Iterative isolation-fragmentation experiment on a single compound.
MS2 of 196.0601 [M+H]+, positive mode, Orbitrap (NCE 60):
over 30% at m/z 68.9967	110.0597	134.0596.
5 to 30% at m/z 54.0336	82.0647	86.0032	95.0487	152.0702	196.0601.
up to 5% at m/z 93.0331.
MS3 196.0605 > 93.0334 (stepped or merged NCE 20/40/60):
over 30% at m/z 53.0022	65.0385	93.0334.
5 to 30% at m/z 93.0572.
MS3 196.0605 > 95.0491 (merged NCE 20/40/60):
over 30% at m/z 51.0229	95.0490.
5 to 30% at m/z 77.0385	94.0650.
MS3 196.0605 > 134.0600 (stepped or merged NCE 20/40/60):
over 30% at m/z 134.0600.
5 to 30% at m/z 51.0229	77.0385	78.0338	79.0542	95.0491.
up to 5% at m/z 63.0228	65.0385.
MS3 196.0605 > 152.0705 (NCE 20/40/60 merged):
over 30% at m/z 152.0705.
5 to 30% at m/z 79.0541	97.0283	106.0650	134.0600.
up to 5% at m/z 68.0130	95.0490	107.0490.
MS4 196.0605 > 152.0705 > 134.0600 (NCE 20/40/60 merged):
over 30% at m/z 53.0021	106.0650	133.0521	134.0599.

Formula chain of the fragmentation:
C9H10NO4+ -(CH2O3)-> C8H8NO+
C9H10NO4+ -(CO2)-> C8H10NO2+ -(H2O)-> C8H8NO+
FORMULA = C9H9NO4
SMILES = Oc1cc(=O)n2c(c1C(=O)O)CCC2
